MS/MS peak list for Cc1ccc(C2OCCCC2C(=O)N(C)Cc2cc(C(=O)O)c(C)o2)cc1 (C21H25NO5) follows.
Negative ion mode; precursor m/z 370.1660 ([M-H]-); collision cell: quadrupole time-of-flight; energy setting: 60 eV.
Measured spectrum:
90.034|31 <C6H4N->
93.034|83 <C6H5O->
109.018|206
109.053|35
122.062|120 <C7H8NO->
124.040|45 <C6H6NO2->
124.077|1000 <C7H10NO->
CCS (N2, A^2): 193.0
